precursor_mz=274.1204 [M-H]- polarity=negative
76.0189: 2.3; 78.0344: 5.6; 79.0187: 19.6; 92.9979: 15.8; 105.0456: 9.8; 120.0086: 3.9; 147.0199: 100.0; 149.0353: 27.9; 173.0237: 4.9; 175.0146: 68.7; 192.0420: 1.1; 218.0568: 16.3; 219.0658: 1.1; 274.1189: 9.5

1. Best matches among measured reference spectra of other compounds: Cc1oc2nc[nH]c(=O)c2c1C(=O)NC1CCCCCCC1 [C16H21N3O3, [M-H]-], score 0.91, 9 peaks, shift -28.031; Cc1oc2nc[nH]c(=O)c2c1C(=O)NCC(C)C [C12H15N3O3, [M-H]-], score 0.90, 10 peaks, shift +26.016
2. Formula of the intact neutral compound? C14H17N3O3
3. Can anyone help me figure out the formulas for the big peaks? 218.0568 C10H8N3O3-; 175.0146 C8H3N2O3-; 149.0353 C7H5N2O2-; 147.0199 C7H3N2O2-; 79.0187 C5H3O-
4. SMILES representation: [nH]1cnc2oc(C)c(C(=O)NC(C)CC3CC3)c2c1=O
5. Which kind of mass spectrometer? Bruker timsTOF Pro 2
6. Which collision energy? 40 eV
7. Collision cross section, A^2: 164.5
